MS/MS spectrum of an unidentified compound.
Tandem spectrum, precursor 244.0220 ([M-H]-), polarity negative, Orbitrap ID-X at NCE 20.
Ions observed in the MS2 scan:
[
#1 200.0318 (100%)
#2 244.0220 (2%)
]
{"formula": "C10H6F3NO3", "smiles": "Cc1cc(C(F)(F)F)c2cc(C(=O)O)oc2n1", "name": "6-methyl-4-(trifluoromethyl)furo[2,3-b]pyridine-2-carboxylic acid"}
